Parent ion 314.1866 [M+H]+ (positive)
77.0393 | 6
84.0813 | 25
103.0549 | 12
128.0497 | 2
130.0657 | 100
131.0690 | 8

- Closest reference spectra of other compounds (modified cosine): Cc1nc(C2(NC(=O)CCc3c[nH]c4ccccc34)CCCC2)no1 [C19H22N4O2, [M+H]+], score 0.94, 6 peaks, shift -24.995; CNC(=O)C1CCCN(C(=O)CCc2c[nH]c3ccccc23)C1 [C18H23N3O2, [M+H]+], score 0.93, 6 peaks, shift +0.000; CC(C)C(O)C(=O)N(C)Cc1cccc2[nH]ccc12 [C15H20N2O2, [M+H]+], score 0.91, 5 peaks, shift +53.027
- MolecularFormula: C18H23N3O2
- Any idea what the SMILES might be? c12ccccc1n(CCC(=O)N1CCCCC1CC(N)=O)cc2
- Instrument: Bruker timsTOF Pro 2
- Which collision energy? 60 eV
- Collision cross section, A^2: 165.8
